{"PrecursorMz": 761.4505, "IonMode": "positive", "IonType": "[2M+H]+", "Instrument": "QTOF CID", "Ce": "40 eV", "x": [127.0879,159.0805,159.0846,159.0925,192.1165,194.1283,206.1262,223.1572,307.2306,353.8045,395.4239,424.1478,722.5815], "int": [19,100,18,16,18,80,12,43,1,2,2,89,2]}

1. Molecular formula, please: C22H28N4O2
2. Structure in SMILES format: CCc1oc2ccccc2c1CNCC1CC(=O)N(C)C1c1cnn(C)c1C
